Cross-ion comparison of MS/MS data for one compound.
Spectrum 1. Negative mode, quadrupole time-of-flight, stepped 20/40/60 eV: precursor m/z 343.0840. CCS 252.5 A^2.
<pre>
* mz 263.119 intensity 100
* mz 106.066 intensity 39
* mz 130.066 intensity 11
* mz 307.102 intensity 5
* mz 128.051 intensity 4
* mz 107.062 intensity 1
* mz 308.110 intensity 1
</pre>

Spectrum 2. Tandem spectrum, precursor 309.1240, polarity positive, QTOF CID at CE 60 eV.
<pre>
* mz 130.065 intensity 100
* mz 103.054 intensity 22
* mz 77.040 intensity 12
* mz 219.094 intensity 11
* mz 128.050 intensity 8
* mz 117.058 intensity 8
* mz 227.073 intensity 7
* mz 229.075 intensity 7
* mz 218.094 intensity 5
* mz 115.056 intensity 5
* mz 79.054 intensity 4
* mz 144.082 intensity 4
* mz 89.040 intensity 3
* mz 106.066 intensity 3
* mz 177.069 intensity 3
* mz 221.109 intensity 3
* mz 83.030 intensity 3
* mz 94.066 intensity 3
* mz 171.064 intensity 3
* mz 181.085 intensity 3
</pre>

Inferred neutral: 308.1146 from 343.0840 as [M+Cl]-, 308.1167 from 309.1240 as [M+H]+
Q: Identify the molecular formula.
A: C18H16N2O3
Q: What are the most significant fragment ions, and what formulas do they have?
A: from the [M+Cl]- precursor, 263.119 C17H15N2O-, 130.066 C9H8N-, 128.051 C9H6N-, 106.066 C7H8N-
Q: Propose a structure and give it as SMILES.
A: O=C(O)Cc1cccc(NC(=O)Cc2c[nH]c3ccccc23)c1
